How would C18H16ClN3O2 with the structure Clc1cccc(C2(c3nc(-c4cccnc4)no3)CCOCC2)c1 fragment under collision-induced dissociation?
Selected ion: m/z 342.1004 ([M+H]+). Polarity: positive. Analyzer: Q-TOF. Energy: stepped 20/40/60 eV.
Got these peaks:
78.034	4	C5H4N+
105.045	86	C6H5N2+
120.056	2	C6H6N3+
121.040	40	C6H5N2O+
129.070	3	C10H9+
130.078	5	C10H10+
165.047	3	C10H10Cl+
342.101	100	C18H17ClN3O2+
CCS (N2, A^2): 190.0
